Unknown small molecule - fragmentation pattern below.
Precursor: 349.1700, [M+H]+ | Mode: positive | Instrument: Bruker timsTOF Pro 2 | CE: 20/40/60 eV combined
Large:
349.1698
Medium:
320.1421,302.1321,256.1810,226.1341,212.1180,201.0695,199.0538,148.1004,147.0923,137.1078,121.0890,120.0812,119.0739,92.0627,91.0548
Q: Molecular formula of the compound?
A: C17H24N4O2S
Q: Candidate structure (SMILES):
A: CCc1nn(C)c(CC)c1S(=O)(=O)Nc1ccc2c(c1)CN(C)C2
Q: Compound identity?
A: 3,5-diethyl-1-methyl-N-(2-methyl-2,3-dihydro-1H-isoindol-5-yl)-1H-pyrazole-4-sulfonamide
